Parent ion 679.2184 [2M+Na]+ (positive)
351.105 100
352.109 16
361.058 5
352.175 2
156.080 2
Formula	C14H15F3N4O2
Precursor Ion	C28H30F6N8NaO4+
Instrument	Bruker timsTOF Pro 2
Collision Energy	60 eV
Ccs	248.9
